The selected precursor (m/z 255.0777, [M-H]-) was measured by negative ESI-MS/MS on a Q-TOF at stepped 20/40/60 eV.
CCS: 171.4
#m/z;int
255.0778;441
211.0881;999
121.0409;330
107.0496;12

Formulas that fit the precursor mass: C6H14ClFN6O2 (-0.4 ppm), C14H12N2O3 (+0.7 ppm), C6H17ClN6OS (-9.1 ppm), C8H17ClN2O5 (+9.3 ppm); 26 CHNOPSFCl formulas within 10 ppm. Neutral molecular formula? C14H12N2O3. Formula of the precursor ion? C14H11N2O3-. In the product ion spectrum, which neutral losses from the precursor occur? CO2 (carbon dioxide) to 211.0881. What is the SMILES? c1(C(=O)NCc2cccc(C(=O)O)c2)ccccn1.
